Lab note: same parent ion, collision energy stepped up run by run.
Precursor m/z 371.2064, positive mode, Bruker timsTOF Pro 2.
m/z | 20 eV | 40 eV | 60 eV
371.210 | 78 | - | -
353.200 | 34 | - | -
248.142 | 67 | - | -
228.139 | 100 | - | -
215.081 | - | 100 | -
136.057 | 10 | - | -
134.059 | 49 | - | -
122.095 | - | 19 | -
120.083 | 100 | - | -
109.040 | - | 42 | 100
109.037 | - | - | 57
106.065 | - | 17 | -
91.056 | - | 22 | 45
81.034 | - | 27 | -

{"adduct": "[M+Na]+", "formula": "C18H28N4O3", "smiles": "N1(Cc2ccccc2OCC)CCN(C(=O)CNC(=O)NC)C(C)C1"}
